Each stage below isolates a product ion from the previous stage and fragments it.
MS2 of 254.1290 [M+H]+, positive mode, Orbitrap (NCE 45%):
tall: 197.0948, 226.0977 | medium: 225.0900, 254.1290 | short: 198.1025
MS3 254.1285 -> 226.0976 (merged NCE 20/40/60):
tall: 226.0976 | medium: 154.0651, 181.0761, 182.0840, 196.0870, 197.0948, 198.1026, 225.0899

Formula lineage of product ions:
C15H16N3O+ -(C2H4)-> C13H12N3O+
1. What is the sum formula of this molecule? C15H15N3O
2. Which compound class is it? Quinolines and derivatives / Benzoquinolines
3. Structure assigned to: Ethacridine
4. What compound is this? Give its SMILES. CCOc1ccc2nc3cc(N)ccc3c(N)c2c1
